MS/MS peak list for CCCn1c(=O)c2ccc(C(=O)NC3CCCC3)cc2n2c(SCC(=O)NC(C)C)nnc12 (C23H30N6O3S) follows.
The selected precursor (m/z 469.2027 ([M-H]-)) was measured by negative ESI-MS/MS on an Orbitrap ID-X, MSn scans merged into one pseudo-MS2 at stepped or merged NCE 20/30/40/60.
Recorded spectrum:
# ≤ 5 %
41.9982	117.0455	130.0324	142.0406	156.0436	184.0382	226.0853	395.2189
# 5–30 %
41.0142	227.0926	296.1129
# > 30 %
66.0095	83.0612	185.0461	338.1603
